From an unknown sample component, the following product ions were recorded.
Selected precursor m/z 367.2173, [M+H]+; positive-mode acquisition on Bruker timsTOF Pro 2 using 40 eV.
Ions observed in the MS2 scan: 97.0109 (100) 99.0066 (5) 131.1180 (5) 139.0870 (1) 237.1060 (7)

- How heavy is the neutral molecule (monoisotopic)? 366.2089
- Precursor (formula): C18H31N4O2S+
- Which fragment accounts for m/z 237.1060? C12H17N2OS+
- Give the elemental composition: C18H30N4O2S
- Degrees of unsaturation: 6
- Please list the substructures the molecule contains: amide, tertiary amine, urea, piperidine, thiophene
- Which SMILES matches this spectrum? N(CC1CCCN(Cc2cccs2)C1)C(=O)N(CC)CC(=O)NCC
